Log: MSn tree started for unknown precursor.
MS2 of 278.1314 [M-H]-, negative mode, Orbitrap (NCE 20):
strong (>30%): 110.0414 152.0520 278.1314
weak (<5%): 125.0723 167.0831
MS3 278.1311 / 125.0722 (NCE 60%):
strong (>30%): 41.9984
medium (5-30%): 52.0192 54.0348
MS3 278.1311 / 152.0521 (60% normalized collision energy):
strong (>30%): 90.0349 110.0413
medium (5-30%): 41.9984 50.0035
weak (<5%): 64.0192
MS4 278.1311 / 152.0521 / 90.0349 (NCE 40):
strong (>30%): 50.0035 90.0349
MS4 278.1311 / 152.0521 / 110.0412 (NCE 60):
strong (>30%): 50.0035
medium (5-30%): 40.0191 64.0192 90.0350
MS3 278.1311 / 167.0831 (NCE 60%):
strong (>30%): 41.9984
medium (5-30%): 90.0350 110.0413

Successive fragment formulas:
C14H17FN3O2-, minus C8H8FNO gives C6H9N2O-
C14H17FN3O2-, minus C6H10N2O gives C8H7FNO-, minus C2H3FO gives C6H4N-
C14H17FN3O2-, minus C6H10N2O gives C8H7FNO-, minus C2H2O gives C6H5FN-
C14H17FN3O2-, minus C6H6FN gives C8H11N2O2-
{"formula": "C14H18FN3O2", "smiles": "CCC1C(=O)NCCN1CC(=O)Nc1cccc(F)c1", "name": "2-(2-ethyl-3-oxopiperazin-1-yl)-N-(3-fluorophenyl)acetamide"}
